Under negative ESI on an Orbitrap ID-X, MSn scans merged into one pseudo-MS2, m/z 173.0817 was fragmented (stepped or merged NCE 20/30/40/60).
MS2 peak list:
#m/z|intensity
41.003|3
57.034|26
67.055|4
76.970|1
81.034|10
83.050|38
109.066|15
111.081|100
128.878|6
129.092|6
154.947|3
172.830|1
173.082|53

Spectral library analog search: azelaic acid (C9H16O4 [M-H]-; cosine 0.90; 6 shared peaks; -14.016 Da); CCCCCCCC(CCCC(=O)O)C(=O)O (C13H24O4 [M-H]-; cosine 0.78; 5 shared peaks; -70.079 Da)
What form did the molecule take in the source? [M-H]-
Mass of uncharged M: 174.0892
Which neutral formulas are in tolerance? C8H14O4 (-1.3 ppm)
Molecular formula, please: C8H14O4
Ion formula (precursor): C8H13O4-
npclassifier: Fatty acids / Fatty Acids and Conjugates / Dicarboxylic acids
Molecule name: Octanedioic acid
Canonical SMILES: O=C(O)CCCCCCC(=O)O
Which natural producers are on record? Stellaria dichotoma, Rhodiola sacra, Trichosanthes tricuspidata and others
